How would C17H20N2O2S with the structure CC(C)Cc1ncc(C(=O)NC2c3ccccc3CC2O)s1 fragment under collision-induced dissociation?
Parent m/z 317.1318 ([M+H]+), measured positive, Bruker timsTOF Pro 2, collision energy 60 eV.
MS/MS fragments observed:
98.0065 | 75 C4H4NS+; 99.0143 | 1000 C4H5NS+; 100.0219 | 384 C4H6NS+; 105.0704 | 51 C8H9+; 126.0013 | 95 C5H4NOS+; 142.0203 | 296 C5H6N2OS+; 142.0692 | 246 C7H12NS+; 185.0752 | 147 C8H13N2OS+
